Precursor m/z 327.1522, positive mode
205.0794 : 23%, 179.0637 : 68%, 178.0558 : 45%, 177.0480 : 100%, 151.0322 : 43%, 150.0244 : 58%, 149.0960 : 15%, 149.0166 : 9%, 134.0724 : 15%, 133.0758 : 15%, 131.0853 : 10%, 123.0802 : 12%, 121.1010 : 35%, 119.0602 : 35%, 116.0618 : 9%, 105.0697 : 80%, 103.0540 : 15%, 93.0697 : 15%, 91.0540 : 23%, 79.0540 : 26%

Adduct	[M+H]+
Candidate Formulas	C11H18N8O4 (-0.5 ppm), C19H22N2OS (-1.1 ppm), C14H22F4N2S (+2.9 ppm); 19 CHNOPSFCl formulas within 5 ppm
Formula	C19H22N2OS
Precursor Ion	C19H23N2OS+
Fragments	179.0637 C9H11N2S+, 178.0558 C9H10N2S+, 177.0480 C9H9N2S+, 151.0322 C7H7N2S+, 150.0244 C7H6N2S+, 121.1010 C9H13+, 119.0602 C7H7N2+, 105.0697 C8H9+
Smiles	CCn1c(SCCOc2ccc(C)c(C)c2)nc2ccccc21
Instrument	Orbitrap ID-X
Collision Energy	NCE 60%
